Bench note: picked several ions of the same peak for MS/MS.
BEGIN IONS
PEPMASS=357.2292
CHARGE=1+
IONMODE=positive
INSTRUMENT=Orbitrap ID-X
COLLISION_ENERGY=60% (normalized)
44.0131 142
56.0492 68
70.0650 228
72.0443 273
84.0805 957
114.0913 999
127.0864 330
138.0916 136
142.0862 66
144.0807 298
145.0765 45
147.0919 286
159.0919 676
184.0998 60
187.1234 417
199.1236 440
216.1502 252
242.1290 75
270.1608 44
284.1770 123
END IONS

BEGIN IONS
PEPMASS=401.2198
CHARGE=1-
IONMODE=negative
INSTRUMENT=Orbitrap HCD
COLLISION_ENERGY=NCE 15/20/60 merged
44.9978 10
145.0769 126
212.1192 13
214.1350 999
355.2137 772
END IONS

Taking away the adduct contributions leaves 356.2219 from 357.2292 as [M+H]+; 356.2216 from 401.2198 as [M+HCOO]-.
Proposed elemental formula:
C20H28N4O2
MS2 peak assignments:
from the [M+H]+ precursor, 199.1236 C13H15N2+; 187.1234 C12H15N2+; 159.0919 C10H11N2+; 114.0913 C6H12NO+; 84.0805 C5H10N+
Assigned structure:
C(CCC(=O)N1CCCC(c2nc3ccc(C)cc3[nH]2)C1)C(=O)NCC
